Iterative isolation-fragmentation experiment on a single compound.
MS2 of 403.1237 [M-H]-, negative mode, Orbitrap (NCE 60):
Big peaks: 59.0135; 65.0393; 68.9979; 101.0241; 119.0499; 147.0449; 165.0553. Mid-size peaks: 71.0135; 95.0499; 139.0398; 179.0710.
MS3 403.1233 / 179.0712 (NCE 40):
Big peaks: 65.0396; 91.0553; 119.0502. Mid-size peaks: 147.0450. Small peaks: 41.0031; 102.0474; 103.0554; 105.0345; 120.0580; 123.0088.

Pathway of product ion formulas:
C17H23O11-, minus C7H12O8 gives C10H11O3-
formula: C17H24O11
class: Terpene glycosides
np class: Terpenoids; Monoterpenoids
smiles: COC(=O)C1=COC(OC2OC(CO)C(O)C(O)C2O)C2C(C(=O)O)CCC12
name: 11-Methylforsythide
reported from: Forsythia europaea
